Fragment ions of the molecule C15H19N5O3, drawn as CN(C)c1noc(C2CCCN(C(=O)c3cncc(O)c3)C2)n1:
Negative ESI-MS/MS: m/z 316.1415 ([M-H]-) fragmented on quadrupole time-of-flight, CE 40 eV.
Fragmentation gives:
273.100 = 10, 231.078 = 7, 229.062 = 7, 203.083 = 27, 201.067 = 17, 163.051 = 10, 150.067 = 100, 119.025 = 9
